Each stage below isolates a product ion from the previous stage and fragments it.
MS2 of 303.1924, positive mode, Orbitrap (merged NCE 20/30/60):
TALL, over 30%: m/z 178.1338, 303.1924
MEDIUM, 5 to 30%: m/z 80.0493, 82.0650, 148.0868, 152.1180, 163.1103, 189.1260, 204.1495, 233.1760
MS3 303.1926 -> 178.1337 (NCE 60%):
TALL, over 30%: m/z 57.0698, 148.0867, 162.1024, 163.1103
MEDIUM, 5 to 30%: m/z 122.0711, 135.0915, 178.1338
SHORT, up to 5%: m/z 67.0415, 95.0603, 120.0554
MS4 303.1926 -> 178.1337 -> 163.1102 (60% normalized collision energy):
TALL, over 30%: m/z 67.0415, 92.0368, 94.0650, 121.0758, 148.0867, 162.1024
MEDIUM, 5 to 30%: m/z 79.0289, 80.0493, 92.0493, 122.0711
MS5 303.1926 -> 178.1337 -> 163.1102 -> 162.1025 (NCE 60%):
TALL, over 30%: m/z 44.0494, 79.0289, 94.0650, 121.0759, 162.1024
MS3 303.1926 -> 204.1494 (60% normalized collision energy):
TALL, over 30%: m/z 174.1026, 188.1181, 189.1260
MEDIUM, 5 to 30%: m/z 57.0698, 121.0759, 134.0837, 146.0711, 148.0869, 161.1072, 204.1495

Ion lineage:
C15H23N6O+ -(C5H7N3O)-> C10H16N3+ -(CH3)-> C9H13N3+ -(H)-> C9H12N3+
C15H23N6O+ -(C3H5N3O)-> C12H18N3+
{"adduct": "[M+H]+", "formula": "C15H22N6O", "smiles": "CC(C)(C)c1ccc(N2CCN(Cc3ncon3)CC2)nn1"}
